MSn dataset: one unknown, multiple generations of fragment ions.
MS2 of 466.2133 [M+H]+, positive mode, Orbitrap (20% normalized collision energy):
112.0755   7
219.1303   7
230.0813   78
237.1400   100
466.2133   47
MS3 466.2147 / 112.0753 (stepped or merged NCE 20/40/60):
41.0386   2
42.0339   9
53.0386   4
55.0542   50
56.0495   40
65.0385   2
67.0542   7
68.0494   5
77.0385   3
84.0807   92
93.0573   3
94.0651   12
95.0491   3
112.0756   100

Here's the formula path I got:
C26H29FN3O4+, minus C20H19FN2O3 gives C6H10NO+
- Anyone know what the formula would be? C26H28FN3O4
- Canonical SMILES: Cc1ccc2c(c1)C(=O)N(CCCC(=O)N1CCC(C(=O)NCc3ccc(F)cc3)CC1)C2=O
